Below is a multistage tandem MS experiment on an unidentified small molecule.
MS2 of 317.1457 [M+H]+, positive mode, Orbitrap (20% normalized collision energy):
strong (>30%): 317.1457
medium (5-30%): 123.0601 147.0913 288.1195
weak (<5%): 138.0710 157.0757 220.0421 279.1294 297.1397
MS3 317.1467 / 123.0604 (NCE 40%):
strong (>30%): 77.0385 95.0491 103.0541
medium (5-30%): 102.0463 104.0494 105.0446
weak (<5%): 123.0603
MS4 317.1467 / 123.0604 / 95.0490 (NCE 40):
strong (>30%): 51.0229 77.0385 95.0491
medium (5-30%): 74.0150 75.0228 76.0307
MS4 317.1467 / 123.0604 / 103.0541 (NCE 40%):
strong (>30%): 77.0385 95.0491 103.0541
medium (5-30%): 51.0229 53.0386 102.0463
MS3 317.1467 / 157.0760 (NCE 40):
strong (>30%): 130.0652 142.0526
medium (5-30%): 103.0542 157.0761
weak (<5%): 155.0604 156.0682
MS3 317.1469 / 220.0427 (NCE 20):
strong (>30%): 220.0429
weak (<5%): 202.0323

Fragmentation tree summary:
C18H19F2N2O+, minus C10H11FN2O gives C8H8F+, minus FH gives C8H7+
C18H19F2N2O+, minus C8H10F2O gives C10H9N2+
{"formula": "C18H18F2N2O", "smiles": "CC(C(=O)Nc1ccc2c(c1F)CCNC2)c1ccccc1F"}
